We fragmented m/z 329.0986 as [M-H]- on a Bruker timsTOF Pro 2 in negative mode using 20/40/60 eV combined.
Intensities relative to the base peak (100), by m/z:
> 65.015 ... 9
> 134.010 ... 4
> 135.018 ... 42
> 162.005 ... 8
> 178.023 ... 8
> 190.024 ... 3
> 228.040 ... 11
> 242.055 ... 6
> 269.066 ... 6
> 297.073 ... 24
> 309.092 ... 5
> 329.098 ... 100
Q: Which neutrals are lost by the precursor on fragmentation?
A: FH (hydrogen fluoride) to 309.092; CH4O (methanol) to 297.073
Q: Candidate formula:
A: C12H13F3N6O2
Q: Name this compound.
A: 4-[(3S,4S)-4-methoxy-1-[3-(trifluoromethyl)-1H-pyrazole-5-carbonyl]pyrrolidin-3-yl]-1H-1,2,3-triazole
Q: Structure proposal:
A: COC1CN(C(=O)c2cc(C(F)(F)F)n[nH]2)CC1c1c[nH]nn1
